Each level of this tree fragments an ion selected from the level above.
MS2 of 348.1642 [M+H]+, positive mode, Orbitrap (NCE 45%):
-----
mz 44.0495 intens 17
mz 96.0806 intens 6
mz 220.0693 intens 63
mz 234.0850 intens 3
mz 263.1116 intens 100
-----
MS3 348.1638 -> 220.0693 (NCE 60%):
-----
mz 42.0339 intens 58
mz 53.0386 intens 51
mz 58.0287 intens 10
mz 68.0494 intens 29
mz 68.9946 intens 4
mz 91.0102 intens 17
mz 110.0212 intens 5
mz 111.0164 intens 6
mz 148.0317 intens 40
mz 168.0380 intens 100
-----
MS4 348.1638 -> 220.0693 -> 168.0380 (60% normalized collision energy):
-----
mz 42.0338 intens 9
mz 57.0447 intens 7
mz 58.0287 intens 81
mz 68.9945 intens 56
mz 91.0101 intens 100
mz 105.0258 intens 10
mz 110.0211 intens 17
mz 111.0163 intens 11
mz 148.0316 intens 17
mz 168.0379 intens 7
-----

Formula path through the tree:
C14H21F3N5O2+ -(C6H12N2O)-> C8H9F3N3O+ -(C4H4)-> C4H5F3N3O+
Which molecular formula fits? C14H20F3N5O2. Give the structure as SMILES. Cn1c(C(F)(F)F)nn(C2CCN(CC(=O)NC3CC3)CC2)c1=O.
